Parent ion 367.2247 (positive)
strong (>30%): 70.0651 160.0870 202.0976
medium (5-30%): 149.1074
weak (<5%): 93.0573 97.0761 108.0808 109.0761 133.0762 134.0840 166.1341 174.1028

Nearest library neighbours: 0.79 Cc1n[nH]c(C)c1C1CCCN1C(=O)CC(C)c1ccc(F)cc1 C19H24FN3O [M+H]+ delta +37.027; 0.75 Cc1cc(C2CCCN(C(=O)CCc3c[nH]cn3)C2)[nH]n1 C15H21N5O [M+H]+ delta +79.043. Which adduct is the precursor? [M+H]+. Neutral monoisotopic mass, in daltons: 366.2168. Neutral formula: C20H26N6O. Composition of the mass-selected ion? C20H27N6O+. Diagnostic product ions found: 70.0651 = pyrrolinium (proline/pyrrolidine immonium). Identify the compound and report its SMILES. Cc1nc2ccnn2c(C)c1CCC(=O)N1CCCC1c1c(C)n[nH]c1C. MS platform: Orbitrap ID-X. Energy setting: NCE 60.
